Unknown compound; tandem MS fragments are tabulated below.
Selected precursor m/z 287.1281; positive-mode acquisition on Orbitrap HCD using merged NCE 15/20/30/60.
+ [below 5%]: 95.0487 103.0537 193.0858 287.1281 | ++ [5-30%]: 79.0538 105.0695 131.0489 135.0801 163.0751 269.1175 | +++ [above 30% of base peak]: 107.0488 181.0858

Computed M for [M+H]+: 287.1281 - 1.0073 = 286.1208
Considering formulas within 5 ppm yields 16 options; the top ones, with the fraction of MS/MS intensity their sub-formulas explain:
C17H18O4 +1.1 ppm, 100%
C10H18N6O2S -1.3 ppm, 100%
C14H19FO5 -2.9 ppm, 98%
C11H19N4O3P +4.7 ppm, 98%
Tied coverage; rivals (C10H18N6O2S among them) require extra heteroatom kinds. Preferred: C17H18O4, +1.1 ppm, RDBE 9.
Consistent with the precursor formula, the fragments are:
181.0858 C10H13O3+, loss of C7H6O
163.0751 C10H11O2+, loss of C7H8O2
135.0801 C9H11O+, loss of C8H8O3
107.0488 C7H7O+, loss of C10H12O3; hydroxybenzyl
105.0695 C8H9+, loss of C9H10O4
Solution: 1-(2,6-dimethoxyphenyl)-3-(4-hydroxyphenyl)propan-1-one (C17H18O4), SMILES COc1cccc(OC)c1C(=O)CCc1ccc(O)cc1.
Based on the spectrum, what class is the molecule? Phenylpropanoids and polyketides / Linear 1,3-diarylpropanoids
